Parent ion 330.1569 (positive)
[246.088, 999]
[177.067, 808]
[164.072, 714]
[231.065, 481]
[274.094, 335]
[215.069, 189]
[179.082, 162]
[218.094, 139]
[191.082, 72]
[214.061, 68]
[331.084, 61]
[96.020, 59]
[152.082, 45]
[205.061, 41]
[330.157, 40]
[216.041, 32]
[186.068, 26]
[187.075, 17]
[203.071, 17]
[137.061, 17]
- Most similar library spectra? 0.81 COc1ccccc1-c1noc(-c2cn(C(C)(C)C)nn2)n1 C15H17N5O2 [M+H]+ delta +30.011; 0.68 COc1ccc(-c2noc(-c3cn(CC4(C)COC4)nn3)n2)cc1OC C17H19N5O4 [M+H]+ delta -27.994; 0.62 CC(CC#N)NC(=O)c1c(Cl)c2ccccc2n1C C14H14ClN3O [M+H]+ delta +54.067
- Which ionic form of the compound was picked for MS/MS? [M+H]+
- Candidate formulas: C10H25Cl2N7O (-0.4 ppm), C13H26ClF2N3S (-2.4 ppm), C16H19N5O3 (+2.5 ppm); 41 CHNOPSFCl formulas within 10 ppm
- So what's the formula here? C16H19N5O3
- Neutral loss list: C4H8 (butene) to 274.094
- Putative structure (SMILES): COc1ccc(-c2noc(-c3cn(C(C)(C)C)nn3)n2)c(OC)c1
- Instrument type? Bruker timsTOF Pro 2
- Energy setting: 20 eV
- Collision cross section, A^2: 187.6
